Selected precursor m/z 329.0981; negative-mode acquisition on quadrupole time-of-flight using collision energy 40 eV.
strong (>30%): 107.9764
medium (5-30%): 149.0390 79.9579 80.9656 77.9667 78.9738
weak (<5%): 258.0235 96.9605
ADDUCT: [M-H]-
FORMULA: C14H19FN2O4S
SMILES: O=C(O)C(CNS(=O)(=O)N1CCCC1)Cc1cccc(F)c1
